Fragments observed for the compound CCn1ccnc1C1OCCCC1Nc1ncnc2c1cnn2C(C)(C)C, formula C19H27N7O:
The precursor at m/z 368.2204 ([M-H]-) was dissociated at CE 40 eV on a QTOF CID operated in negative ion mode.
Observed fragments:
Mass:
190.1086,134.0467,368.2179,191.1076,107.0381,191.0954
Rel. Int.:
100.0,52.9,13.9,6.9,4.7,4.3
Ion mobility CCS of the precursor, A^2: 196.3
